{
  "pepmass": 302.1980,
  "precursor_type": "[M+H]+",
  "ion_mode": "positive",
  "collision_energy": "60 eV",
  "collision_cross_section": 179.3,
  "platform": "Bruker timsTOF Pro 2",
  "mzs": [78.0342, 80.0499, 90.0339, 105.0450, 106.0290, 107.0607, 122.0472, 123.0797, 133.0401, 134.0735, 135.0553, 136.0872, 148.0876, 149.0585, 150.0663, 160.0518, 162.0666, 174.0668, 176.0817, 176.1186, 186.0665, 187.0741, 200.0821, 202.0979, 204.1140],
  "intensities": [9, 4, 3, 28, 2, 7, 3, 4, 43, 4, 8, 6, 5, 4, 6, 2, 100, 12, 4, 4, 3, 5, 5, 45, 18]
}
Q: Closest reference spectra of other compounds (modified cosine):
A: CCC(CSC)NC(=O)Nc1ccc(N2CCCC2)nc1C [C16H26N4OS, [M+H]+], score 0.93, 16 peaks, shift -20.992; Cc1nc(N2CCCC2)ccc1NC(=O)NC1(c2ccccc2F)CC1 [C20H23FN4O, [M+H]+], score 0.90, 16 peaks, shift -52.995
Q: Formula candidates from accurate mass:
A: C8H25ClFN9 (+0.6 ppm), C16H23N5O (+1.5 ppm), C13H24FN5O2 (-2.3 ppm), C15H27NO5 (+6.0 ppm); 10 CHNOPSFCl formulas within 10 ppm
Q: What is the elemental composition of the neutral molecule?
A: C16H23N5O
Q: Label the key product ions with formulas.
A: 202.0979 C11H12N3O+; 162.0666 C8H8N3O+; 133.0401 C7H5N2O+
Q: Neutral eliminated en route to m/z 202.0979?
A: C5H12N2
Q: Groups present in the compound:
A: nitrile; urea; pyridine; pyrrolidine
Q: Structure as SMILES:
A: CCC(CC#N)NC(=O)Nc1ccc(N2CCCC2)nc1C
